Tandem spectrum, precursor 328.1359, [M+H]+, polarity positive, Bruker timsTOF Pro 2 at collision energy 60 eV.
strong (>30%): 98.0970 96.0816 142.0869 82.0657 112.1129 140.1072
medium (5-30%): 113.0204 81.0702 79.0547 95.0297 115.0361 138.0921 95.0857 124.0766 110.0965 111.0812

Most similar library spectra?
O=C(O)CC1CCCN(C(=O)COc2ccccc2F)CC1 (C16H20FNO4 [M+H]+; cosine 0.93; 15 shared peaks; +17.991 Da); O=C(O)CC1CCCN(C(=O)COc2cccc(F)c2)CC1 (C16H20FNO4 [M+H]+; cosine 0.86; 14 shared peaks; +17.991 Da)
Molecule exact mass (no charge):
327.1282
Possible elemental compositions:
C11H25N3O4S2 (-0.1 ppm), C16H19F2NO4 (+1.3 ppm), C11H23ClFN5OS (-2.9 ppm), C13H19FN5O2P (+7.9 ppm), C22H17NO2 (+8.2 ppm); 46 CHNOPSFCl formulas within 10 ppm
What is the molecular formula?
C16H19F2NO4
Which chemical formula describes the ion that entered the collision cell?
C16H20F2NO4+
Structural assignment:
O=C(O)CC1CCCN(C(=O)COc2ccc(F)cc2F)CC1
